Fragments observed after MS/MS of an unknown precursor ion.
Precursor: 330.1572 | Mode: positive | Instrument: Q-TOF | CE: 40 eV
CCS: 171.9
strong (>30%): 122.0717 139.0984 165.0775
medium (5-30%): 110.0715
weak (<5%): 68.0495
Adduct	[M+H]+
Formula	C16H19N5O3
Smiles	O=C(NCc1nnc2n1CCC2)NCC1COc2ccccc2O1
